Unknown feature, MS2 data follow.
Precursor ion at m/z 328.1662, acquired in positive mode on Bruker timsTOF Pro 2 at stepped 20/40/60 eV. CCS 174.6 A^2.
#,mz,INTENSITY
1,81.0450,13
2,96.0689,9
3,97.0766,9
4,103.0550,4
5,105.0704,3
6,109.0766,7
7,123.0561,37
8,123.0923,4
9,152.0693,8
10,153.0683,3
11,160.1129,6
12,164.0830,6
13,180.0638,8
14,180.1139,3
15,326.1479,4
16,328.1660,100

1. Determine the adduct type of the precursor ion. [M+H]+
2. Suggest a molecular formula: C18H21N3O3
3. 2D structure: Cc1cc(C(=O)N(C2CC2)C(Cc2ccccc2)C(=O)O)n(C)n1
4. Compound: 2-[N-cyclopropyl-1-(1,3-dimethyl-1H-pyrazol-5-yl)formamido]-3-phenylpropanoic acid
